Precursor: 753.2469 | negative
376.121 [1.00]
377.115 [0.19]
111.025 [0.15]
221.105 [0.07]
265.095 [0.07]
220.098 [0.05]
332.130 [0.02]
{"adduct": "[2M-H]-", "neutral_mass": "377.1275", "formula": "C19H20FNO6", "fragments": "220.098 C12H14NO3-; 111.025 C6H4FO-", "smiles": "O=C(NC(C(=O)O)C1CCCOC1)c1ccc(COc2ccc(F)cc2)o1", "instrument": "Bruker timsTOF Pro 2", "collision_energy": "stepped 20/40/60 eV", "ccs": "274.9"}
